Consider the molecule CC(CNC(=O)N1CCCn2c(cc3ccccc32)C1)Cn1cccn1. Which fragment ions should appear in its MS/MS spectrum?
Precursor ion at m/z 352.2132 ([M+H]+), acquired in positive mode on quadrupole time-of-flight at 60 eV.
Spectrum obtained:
**TALL, 30-100%** 144.0813 [C10H10N+],123.0920 [C7H11N2+]
**MEDIUM, 5-30%** 81.0450 [C4H5N2+],143.0735 [C10H9N+],166.0984 [C8H12N3O+],69.0451 [C3H5N2+],117.0678
**SHORT, 0-5%** 115.0549 [C9H7+]
Collision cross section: 181.3
